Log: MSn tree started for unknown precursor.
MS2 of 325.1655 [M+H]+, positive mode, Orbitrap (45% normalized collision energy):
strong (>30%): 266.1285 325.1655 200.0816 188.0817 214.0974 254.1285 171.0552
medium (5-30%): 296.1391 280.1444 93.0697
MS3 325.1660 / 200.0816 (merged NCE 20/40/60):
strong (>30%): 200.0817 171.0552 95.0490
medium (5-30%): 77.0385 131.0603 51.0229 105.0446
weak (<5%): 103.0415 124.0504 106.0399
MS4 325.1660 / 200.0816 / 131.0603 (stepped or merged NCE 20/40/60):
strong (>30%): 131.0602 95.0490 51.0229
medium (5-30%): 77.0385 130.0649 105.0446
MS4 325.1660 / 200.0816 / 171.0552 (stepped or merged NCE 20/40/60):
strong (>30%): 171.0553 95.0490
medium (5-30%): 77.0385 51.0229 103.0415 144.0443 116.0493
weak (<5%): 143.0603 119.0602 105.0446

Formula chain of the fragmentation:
C18H21N4O2+, minus C7H11NO gives C11H10N3O+, minus C3H3NO gives C8H7N2+
C18H21N4O2+, minus C7H11NO gives C11H10N3O+, minus CH3N gives C10H7N2O+
- Suggest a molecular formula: C18H20N4O2
- What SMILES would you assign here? C1CN(c2nccc(Oc3ccccc3)n2)CC2(C1)CNC(=O)C2
- Which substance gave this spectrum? 7-(4-phenoxypyrimidin-2-yl)-2,7-diazaspiro[4.5]decan-3-one
